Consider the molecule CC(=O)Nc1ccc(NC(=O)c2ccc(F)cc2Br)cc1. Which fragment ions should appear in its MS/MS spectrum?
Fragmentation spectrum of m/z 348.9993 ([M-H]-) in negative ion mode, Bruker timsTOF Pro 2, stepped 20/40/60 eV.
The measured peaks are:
78.920 Th, 100 "Br-"; 105.046 Th, 3 "C6H5N2-"; 133.041 Th, 21 "C7H5N2O-"; 175.052 Th, 97 "C9H7N2O2-"
349.000 Th, 63 "C15H11BrFN2O2-"
